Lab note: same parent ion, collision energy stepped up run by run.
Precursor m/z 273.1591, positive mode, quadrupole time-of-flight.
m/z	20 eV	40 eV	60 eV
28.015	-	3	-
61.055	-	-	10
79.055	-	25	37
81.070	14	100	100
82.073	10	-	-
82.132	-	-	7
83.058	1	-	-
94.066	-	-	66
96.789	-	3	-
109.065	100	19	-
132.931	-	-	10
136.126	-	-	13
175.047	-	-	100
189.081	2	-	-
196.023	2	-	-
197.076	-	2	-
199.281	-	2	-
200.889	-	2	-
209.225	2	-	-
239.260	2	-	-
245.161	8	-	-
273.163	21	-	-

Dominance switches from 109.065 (C7H9O+) to 81.070 (C6H9+) across the collision energy range.
{"adduct": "[M+H-NH3]+", "formula": "C16H23N3O2", "smiles": "CC(C)c1ccc(C(=O)NC2CCCCC2C(N)=O)nc1", "name": "N-(2-carbamoylcyclohexyl)-5-(propan-2-yl)pyridine-2-carboxamide"}
